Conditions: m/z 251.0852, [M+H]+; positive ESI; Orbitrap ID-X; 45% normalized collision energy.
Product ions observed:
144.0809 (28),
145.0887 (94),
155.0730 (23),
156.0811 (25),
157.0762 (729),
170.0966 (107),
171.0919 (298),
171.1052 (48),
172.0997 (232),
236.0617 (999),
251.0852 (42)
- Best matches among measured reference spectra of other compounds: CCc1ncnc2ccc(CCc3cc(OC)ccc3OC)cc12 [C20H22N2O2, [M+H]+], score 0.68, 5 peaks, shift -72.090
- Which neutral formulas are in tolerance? C12H11F5 (-0.7 ppm), C12H14N2O2S (+1.3 ppm), C20H10 (-1.3 ppm), C9H15FN2O3S (-3.3 ppm), C7H9F3N6O (-4.3 ppm); 10 CHNOPSFCl formulas within 5 ppm
- Determine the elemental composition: C12H14N2O2S
- Key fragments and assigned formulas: 236.0617 C11H12N2O2S+, 171.1052 C12H13N+, 170.0966 C12H12N+
- What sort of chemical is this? Naphthalene sulfonic acids and derivatives
- Give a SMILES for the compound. CN(C)c1cccc2c(S(N)(=O)=O)cccc12
- Name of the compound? Dansylamide
